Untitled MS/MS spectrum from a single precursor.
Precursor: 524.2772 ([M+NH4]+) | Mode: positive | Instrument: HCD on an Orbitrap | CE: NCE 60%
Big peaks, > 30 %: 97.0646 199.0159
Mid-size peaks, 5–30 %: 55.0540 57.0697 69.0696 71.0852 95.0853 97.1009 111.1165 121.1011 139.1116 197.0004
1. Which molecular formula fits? C28H39ClO6
2. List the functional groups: ester, ketone, aldehyde, phenol, benzene ring, aryl chloride
3. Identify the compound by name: Cylindrol A4
4. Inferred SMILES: CC(=CCc1c(O)c(Cl)c(C)c(C=O)c1O)C(CC1(C)C(C)CCC(=O)C1C)OC(=O)CC(C)C
5. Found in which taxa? Thelonectria lucida
